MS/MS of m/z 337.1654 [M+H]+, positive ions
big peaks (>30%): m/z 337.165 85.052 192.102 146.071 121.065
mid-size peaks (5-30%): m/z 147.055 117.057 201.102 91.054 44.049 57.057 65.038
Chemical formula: C19H20N4O2. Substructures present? amide, benzene ring, pyridine, pyrazole. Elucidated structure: Cc1ccccc1OCC(=O)NCCn1ccc(-c2ccccn2)n1. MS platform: Orbitrap ID-X, MSn scans merged into one pseudo-MS2. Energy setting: stepped or merged NCE 20/30/40/45/60.
